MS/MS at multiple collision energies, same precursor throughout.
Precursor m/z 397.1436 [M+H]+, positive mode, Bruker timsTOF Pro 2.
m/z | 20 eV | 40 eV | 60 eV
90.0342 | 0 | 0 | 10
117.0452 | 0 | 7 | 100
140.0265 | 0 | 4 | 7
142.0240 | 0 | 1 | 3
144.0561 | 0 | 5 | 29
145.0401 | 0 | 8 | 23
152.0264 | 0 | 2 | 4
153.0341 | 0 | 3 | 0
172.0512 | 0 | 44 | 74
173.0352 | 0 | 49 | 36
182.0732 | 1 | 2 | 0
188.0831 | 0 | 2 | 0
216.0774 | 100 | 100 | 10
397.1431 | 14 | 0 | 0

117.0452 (C7H5N2+) becomes the base peak at high energy, while 216.0774 (C11H10N3O2+) holds that role at low energy.
1. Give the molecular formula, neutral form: C21H21ClN4O2
2. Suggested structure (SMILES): CC1(C)CN(c2ccc(Cl)cc2)CCN1C(=O)c1coc(-c2cccnc2)n1
